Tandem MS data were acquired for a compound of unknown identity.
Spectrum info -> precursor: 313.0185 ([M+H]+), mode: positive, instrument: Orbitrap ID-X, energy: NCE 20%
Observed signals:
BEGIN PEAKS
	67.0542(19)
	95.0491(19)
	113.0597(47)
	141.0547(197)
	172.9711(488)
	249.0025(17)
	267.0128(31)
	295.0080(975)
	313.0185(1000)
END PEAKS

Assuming [M+H]+, subtracting the adduct gives 313.0185 - 1.0073 = 312.0112 Da for the neutral.
The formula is C12H13BrN2O3 (+0.9 ppm, RDBE 7).
The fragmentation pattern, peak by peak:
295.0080 C12H12BrN2O2+, loss of water (H2O)
267.0128 C11H12BrN2O+, loss of formic acid (or H2O + CO) (CH2O2)
172.9711 C5H6BrN2+, loss of C7H8O3
141.0547 C7H9O3+, loss of C5H5BrN2
113.0597 C6H9O2+, loss of C6H5BrN2O
Our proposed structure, O=C(O)C1CCC(C(=O)Nc2ccc(Br)cn2)C1, matches the formula C12H13BrN2O3.
